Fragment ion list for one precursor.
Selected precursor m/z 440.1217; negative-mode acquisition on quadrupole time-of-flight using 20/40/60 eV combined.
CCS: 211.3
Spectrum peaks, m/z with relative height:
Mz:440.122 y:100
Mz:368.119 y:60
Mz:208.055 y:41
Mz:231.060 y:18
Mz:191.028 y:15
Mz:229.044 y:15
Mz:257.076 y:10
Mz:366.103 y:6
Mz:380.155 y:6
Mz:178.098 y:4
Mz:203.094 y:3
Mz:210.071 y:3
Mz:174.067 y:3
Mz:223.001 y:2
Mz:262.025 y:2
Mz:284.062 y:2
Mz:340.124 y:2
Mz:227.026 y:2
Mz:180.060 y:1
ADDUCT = [M-H]-
FORMULA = C21H23N5O2S2
SMILES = C=CCn1c(SC2CCN(c3cc(C)nn3C)C2=O)nc2sc3c(c2c1=O)CCC3
